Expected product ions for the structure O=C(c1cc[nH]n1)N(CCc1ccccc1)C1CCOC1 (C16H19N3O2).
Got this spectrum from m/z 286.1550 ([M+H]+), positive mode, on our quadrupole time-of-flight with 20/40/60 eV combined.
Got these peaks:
BIG PEAKS: [95.024,105.070,286.156]
MID-SIZE PEAKS: [77.039,79.054,103.055,192.139,216.113]
SMALL PEAKS: [174.128,182.092]
